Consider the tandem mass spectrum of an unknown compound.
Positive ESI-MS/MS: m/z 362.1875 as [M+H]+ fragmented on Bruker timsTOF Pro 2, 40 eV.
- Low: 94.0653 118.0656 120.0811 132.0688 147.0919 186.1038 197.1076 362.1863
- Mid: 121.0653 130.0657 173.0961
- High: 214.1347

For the [M+H]+ case the neutral comes to 362.1875 - 1.0073 = 361.1802 Da.
56 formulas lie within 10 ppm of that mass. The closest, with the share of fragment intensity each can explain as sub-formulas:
C19H24FN3O3 +0.1 ppm, 100%
C22H23N3O2 +3.3 ppm, 100%
C12H21F2N9O2 +4.4 ppm, 98%
C17H24ClN7 +5.7 ppm, 100%
C19H27N3O2S -6.0 ppm, 100%
Coverage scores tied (C22H23N3O2, C17H24ClN7); formula set to C22H23N3O2 (+3.3 ppm, RDBE 13).
Peak-by-peak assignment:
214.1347 C13H16N3+, loss of C9H8O2
197.1076 C13H13N2+, loss of C9H11NO2
186.1038 C11H12N3+, loss of C11H12O2
130.0657 C9H8N+, loss of C13H16N2O2
121.0653 C8H9O+, loss of C14H15N3O; methoxybenzyl
120.0811 C8H10N+, loss of C14H14N2O2
118.0656 C8H8N+, loss of C14H16N2O2
Putative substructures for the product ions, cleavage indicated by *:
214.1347 *Nc1c(C)c(C2CC2)nn1-c1ccccc1
197.1076 *c1c(C)c(C2CC2)nn1-c1ccccc1
121.0653 *Cc1ccc(OC)cc1
Note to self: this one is n1(-c2ccccc2)nc(C2CC2)c(C)c1NC(=O)Cc1ccc(OC)cc1, C22H23N3O2.
